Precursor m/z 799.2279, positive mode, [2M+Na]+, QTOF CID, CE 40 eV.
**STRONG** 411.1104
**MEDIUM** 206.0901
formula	C18H20N4O4S
smiles	CCc1nnc(C2CN(S(=O)(=O)Cc3cccc4cccnc34)CCO2)o1
